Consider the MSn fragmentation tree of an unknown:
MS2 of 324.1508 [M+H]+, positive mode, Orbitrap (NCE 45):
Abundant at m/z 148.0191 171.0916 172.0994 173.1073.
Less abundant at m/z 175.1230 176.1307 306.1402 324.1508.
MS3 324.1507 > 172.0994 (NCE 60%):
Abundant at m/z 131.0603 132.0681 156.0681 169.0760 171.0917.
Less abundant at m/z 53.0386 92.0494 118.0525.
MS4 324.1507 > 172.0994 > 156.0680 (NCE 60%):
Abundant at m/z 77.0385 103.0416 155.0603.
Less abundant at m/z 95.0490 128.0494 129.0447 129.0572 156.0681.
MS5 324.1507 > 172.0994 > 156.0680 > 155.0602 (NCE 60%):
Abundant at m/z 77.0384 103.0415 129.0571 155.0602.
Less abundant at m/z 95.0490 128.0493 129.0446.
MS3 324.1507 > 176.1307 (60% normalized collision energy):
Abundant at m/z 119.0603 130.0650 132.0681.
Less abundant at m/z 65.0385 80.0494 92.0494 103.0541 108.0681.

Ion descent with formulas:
C19H19FN3O+ -(C8H7FNO)-> C11H12N2+ -(CH4)-> C10H8N2+ -(H)-> C10H7N2+
C19H19FN3O+ -(C8H3FNO)-> C11H16N2+
FORMULA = C19H18FN3O
SMILES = N#Cc1ccc(C(=O)Nc2ccccc2N2CCCCC2)c(F)c1
NAME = 4-cyano-2-fluoro-N-(2-piperidin-1-ylphenyl)benzamide
